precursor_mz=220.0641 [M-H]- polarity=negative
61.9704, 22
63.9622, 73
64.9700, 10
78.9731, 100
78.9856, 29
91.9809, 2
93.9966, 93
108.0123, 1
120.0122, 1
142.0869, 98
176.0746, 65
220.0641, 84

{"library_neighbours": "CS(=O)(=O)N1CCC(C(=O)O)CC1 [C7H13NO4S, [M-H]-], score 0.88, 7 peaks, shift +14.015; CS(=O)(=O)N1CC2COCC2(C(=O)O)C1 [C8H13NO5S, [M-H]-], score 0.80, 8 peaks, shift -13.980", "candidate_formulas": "C9H8FN5O (+0.4 ppm), C8H15NO4S (-3.6 ppm), C6H9F2N5O2 (-4.8 ppm); 5 CHNOPSFCl formulas within 5 ppm", "formula": "C8H15NO4S", "fragments": "142.0869 C7H12NO2-, 93.9966 CH4NO2S-, 78.9731 HNO2S-", "groups": "carboxylic acid, sulfonamide, piperidine", "smiles": "CS(=O)(=O)N1CCC(CC(=O)O)CC1", "instrument": "Orbitrap ID-X, MSn scans merged into one pseudo-MS2", "collision_energy": "NCE 20/30/40/60 merged"}
